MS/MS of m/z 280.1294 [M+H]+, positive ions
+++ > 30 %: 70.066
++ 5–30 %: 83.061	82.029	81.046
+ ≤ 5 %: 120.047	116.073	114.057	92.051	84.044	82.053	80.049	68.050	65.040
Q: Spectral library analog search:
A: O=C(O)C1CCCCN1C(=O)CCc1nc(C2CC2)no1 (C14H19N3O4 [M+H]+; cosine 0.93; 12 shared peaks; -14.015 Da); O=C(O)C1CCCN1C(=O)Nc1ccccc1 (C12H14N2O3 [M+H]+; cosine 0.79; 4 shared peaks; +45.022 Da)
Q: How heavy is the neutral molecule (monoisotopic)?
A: 279.1219
Q: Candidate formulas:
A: C13H17N3O4 (+0.8 ppm), C13H23ClFNS (-0.9 ppm), C11H19F2N3OS (+1.6 ppm), C11H14FN7O (-8.1 ppm); 17 CHNOPSFCl formulas within 10 ppm
Q: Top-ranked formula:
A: C13H17N3O4
Q: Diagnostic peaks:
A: 70.066 = pyrrolinium (proline/pyrrolidine immonium)
Q: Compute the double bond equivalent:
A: 7
Q: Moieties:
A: carboxylic acid, amide, pyrrolidine
Q: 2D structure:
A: o1nc(C2CC2)nc1CCC(=O)N1CCCC1C(=O)O
Q: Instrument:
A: Bruker timsTOF Pro 2
Q: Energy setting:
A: 60 eV
Q: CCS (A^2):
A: 162.7
